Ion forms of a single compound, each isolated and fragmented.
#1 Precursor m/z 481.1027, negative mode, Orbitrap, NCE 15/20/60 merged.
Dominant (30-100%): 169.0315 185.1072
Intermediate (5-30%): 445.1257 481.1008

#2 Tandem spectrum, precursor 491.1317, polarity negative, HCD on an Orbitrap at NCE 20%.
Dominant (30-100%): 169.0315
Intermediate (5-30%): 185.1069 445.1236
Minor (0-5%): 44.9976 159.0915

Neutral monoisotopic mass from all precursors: 446.1333 from 481.1027 as [M+Cl]-, 446.1335 from 491.1317 as [M+HCOO]-.
FORMULA: C22H26N2O4S2
FRAGMENTS: from the [M+Cl]- precursor, 445.1257 C22H25N2O4S2-
SMILES: c1(CC)ccc(S(=O)(=O)C2CS(=O)(=O)CC2NCCc2c[nH]c3ccccc23)cc1
